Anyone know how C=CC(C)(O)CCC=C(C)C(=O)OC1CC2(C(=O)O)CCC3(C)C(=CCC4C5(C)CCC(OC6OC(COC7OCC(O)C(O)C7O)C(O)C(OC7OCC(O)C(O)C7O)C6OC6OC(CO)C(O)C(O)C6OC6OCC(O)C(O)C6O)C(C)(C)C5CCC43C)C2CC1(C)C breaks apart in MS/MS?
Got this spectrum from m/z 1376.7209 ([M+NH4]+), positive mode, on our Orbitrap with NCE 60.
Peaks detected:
Big peaks (30-100%) | 69.0333 [C4H5O+] / 85.0283 [C4H5O2+] / 97.0281 [C5H5O2+]
